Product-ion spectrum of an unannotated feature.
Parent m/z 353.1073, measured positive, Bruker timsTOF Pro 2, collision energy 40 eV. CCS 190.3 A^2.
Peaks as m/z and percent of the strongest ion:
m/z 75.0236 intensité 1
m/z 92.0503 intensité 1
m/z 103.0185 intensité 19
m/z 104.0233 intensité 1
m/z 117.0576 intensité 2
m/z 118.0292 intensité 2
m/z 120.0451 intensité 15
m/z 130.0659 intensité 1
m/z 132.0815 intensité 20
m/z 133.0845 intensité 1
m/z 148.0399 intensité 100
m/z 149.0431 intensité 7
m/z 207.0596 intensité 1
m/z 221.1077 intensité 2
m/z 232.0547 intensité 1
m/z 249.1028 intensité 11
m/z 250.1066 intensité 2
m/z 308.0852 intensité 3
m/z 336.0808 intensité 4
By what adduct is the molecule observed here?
[M+H]+
Give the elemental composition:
C18H16N4O2S
Compound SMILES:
Cc1ccc(-c2nnc(NC(=O)c3ccc(C(N)=O)cc3)s2)c(C)c1
